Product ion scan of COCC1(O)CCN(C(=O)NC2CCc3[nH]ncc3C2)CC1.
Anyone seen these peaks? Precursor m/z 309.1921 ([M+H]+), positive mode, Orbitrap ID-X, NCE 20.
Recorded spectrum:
# strong [30-100%]
96.0805 [C6H10N+],128.1067 [C7H14NO+],146.1173 [C7H16NO2+]
# weak [0-5%]
138.1024 [C7H12N3+],154.0861 [C8H12NO2+],291.1820 [C15H23N4O2+],309.1927 [C15H25N4O3+]
